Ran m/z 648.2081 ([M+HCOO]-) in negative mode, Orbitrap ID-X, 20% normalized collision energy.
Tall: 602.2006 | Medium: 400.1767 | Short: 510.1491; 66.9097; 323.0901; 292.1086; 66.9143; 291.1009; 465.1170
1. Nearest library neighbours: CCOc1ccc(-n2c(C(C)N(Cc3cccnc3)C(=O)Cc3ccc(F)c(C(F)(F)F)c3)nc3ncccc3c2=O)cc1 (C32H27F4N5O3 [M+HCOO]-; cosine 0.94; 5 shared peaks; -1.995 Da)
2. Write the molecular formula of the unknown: C32H28F3N5O4
3. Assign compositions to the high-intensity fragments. 602.2006 C32H27F3N5O4-
4. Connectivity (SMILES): CCOc1ccc(-n2c(C(C)N(Cc3cccnc3)C(=O)Cc3ccc(OC(F)(F)F)cc3)nc3ncccc3c2=O)cc1
